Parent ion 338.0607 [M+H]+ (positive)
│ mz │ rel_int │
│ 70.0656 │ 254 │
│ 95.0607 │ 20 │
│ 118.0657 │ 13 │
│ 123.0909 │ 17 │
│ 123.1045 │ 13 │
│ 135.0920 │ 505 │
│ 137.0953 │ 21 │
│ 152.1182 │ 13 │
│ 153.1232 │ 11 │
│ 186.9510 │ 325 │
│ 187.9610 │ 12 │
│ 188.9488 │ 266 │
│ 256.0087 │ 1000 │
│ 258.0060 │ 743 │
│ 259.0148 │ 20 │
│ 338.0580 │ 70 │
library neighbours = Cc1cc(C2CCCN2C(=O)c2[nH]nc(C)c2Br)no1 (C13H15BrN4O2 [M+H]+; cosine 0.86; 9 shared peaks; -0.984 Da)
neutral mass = 337.0538
formula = C13H16BrN5O
precursor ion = C13H17BrN5O+
groups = amide; pyrrolidine; pyrazole; aryl bromide
name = 4-bromo-3-methyl-5-[2-(1-methyl-1H-pyrazol-4-yl)pyrrolidine-1-carbonyl]-1H-pyrazole
smiles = Cc1n[nH]c(C(=O)N2CCCC2c2cnn(C)c2)c1Br
instrument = Bruker timsTOF Pro 2
collision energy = 20 eV
ccs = 163.1
